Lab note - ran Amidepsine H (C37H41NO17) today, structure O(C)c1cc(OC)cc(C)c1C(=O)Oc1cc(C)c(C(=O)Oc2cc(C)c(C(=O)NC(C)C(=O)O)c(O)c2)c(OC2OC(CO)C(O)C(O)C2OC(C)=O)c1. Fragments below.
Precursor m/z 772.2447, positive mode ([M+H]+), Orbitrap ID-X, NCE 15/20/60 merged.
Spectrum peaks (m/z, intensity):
```text
mz[69.033]=5
mz[81.033]=2
mz[85.028]=4
mz[97.028]=4
mz[109.028]=9
mz[127.039]=6
mz[136.052]=4
mz[151.039]=3
mz[169.050]=4
mz[179.071]=100
mz[187.060]=5
mz[205.071]=19
mz[329.102]=6
```
